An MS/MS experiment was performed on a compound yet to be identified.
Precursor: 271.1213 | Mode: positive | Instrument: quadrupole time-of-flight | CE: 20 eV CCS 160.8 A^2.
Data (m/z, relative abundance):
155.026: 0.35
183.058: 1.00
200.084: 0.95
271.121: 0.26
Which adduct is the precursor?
[M+H]+
What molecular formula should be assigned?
C13H19ClN2O2
Report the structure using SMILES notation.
C(NC)C(=O)NCCc1cc(Cl)ccc1OCC
